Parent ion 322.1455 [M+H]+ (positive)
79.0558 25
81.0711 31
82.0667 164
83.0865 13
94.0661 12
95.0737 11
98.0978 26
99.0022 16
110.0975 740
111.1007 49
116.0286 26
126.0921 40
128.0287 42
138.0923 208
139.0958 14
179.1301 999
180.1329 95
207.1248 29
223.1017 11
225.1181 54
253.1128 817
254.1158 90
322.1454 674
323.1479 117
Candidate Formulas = C13H19N7OS (+3.3 ppm), C8H19F4N7S (+7.3 ppm), C15H28ClNS2 (+9.5 ppm); 36 CHNOPSFCl formulas within 10 ppm
Formula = C13H19N7OS
Fragments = 253.1128 C11H17N4OS+, 179.1301 C9H15N4+, 138.0923 C8H12NO+, 110.0975 C7H12N+, 82.0667 C5H8N+
Smiles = Cc1nnc(NC(=O)CN2CCCCC2Cn2cncn2)s1
Instrument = Bruker timsTOF Pro 2
Collision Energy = 20/40/60 eV combined
Ccs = 173.1
